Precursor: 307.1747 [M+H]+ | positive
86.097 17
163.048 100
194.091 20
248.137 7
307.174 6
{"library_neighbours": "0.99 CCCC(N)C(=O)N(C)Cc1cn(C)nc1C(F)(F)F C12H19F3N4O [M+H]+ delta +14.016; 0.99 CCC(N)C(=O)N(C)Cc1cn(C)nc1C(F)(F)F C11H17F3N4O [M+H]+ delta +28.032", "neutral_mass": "306.1667", "formula": "C13H21F3N4O", "diagnostic_ions": "86.097 = leucine/isoleucine immonium", "smiles": "CCC(C)C(N)C(=O)N(C)Cc1cn(C)nc1C(F)(F)F", "instrument": "Bruker timsTOF Pro 2", "collision_energy": "20/40/60 eV combined", "ccs": "167.3"}
